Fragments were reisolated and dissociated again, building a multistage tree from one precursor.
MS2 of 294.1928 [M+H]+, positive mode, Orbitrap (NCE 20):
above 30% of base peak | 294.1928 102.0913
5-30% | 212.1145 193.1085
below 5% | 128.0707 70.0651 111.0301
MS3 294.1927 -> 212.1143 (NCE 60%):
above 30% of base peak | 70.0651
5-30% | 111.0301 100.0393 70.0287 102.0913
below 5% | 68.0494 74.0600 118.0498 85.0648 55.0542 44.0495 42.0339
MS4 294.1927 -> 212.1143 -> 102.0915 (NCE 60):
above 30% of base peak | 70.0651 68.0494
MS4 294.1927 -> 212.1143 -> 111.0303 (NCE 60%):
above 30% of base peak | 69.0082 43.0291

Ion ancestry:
C14H24N5O2+ -(C6H10)-> C8H14N5O2+ -(C3H2N4O)-> C5H12NO+
C14H24N5O2+ -(C6H10)-> C8H14N5O2+ -(C5H11NO)-> C3H3N4O+
Which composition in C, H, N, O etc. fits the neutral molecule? C14H23N5O2
SMILES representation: COC1CCN(C(=O)Nc2ncn(C3CCCCC3)n2)C1
